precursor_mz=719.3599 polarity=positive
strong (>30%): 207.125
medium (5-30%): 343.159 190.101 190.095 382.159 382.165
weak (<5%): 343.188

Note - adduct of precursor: [2M+H]+
Give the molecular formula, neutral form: C18H22FN5O2
Ion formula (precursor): C36H45F2N10O4+
Groups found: amide; tertiary amine; benzene ring; pyrrolidine; pyrazole; aryl fluoride
SMILES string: Cn1cc(C2CN(CC(=O)NCc3ccccc3F)CC2C(N)=O)cn1
Which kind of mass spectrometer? Bruker timsTOF Pro 2
CE: 60 eV
Collision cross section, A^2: 265.0
